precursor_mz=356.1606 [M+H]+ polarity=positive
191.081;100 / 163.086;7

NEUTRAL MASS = 355.1532
FORMULA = C19H21N3O4
PRECURSOR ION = C19H22N3O4+
SMILES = O=C(Cn1nc2c(cc1=O)CCCC2)NC(Cc1ccccc1)C(=O)O
INSTRUMENT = Orbitrap ID-X
COLLISION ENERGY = 20% (normalized)
